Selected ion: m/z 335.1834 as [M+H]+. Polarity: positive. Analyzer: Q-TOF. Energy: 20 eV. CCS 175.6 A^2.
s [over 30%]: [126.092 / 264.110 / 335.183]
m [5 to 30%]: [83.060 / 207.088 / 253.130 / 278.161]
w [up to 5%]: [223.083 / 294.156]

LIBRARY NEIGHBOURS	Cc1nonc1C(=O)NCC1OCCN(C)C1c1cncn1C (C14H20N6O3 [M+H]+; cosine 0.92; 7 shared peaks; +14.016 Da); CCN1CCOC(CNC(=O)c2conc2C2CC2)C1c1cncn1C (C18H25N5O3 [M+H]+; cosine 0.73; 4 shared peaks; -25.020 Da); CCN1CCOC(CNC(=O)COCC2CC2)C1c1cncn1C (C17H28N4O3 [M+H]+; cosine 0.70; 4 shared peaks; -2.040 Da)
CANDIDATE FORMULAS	C10H25F3N6OS (-0.4 ppm), C15H22N6O3 (+2.3 ppm), C13H27N4O4P (-2.6 ppm); 35 CHNOPSFCl formulas within 10 ppm
FORMULA	C15H22N6O3
SMILES	c1(C2C(CNC(=O)c3nonc3C)OCCN2CC)cncn1C
